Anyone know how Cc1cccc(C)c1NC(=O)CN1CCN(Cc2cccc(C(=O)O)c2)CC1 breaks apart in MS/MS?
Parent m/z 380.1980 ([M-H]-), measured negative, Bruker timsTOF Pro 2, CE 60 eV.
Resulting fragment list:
strong (>30%): 120.0829 [C8H10N-] 146.0609 [C9H8NO-]
medium (5-30%): 143.0748 [C10H9N-] 201.1008
CCS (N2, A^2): 218.1
